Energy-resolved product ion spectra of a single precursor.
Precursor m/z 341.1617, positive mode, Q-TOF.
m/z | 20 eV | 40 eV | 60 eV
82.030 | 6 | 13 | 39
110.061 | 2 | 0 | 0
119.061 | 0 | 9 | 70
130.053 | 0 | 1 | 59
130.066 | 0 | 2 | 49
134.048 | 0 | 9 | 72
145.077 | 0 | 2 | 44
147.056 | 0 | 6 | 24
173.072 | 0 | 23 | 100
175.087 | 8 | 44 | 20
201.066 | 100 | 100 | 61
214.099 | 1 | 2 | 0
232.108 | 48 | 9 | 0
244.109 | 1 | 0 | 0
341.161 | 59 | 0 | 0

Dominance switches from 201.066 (C11H9N2O2+) to 173.072 (C10H9N2O+) across the collision energy range.
Adduct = [M+H]+
Formula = C18H20N4O3
Smiles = CCc1nocc1CN(C)C(=O)c1ccc2[nH]c(=O)n(C3CC3)c2c1
